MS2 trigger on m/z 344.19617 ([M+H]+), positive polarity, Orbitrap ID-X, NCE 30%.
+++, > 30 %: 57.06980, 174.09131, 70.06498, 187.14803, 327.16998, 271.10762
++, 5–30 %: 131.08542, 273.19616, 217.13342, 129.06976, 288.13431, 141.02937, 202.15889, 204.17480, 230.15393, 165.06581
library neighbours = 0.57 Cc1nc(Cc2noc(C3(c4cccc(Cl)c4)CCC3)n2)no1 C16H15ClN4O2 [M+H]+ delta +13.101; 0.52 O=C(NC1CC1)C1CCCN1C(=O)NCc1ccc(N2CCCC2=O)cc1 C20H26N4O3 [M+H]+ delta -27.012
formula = C19H25N3O3
fragments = 174.09131 C11H12NO+, 70.06498 C4H8N+, 57.06980 C4H9+
diagnostic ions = 70.06498 = pyrrolinium (proline/pyrrolidine immonium), 57.06980 = butyl cation
smiles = CC(C)(C)c1ccc(C2CCCN2C(=O)CC2NC(=O)NC2=O)cc1
